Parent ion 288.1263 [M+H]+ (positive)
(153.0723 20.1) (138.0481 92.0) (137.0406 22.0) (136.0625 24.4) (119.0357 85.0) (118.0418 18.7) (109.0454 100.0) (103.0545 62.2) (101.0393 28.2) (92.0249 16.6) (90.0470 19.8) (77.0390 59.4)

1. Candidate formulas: C13H21NO4S (-0.4 ppm), C14H14FN5O (+2.7 ppm), C11H24ClFNO2P (-9.4 ppm); 28 CHNOPSFCl formulas within 10 ppm
2. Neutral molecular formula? C14H14FN5O
3. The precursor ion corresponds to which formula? C14H15FN5O+
4. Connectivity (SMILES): COc1ccc(C(C)Nc2ncnc3nc[nH]c23)cc1F
5. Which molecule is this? N-[1-(3-fluoro-4-methoxyphenyl)ethyl]-7H-purin-6-amine
6. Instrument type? Bruker timsTOF Pro 2
7. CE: 60 eV
8. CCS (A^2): 163.6
